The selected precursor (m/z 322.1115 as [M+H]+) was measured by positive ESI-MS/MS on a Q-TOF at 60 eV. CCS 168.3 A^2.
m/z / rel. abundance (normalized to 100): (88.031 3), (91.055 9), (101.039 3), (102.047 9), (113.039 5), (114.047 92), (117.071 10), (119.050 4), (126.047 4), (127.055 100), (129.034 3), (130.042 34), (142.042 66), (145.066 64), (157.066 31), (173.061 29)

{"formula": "C16H19NO4S", "groups": "alcohol; methoxy; sulfonamide; benzene ring; pyrrolidine", "smiles": "COc1ccc(S(=O)(=O)N2CCC(CO)C2)c2ccccc12"}
